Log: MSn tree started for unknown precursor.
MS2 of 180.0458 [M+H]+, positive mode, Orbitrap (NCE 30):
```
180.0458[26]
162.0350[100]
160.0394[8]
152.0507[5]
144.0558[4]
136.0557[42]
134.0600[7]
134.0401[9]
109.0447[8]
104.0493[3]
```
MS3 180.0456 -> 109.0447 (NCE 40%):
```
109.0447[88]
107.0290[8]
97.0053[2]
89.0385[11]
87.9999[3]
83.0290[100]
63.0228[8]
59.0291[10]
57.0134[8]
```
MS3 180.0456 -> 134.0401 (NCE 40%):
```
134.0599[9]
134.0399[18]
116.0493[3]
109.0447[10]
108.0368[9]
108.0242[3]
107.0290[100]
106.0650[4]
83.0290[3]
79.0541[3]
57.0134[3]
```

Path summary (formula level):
C9H7FNO2+ -(CH2O2)-> C8H5FN+
Question: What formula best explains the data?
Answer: C9H6FNO2
Question: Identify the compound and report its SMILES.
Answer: O=C(O)c1c[nH]c2cccc(F)c12
Question: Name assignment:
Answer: 4-FLUORO-1H-INDOLE-3-CARBOXYLIC ACID
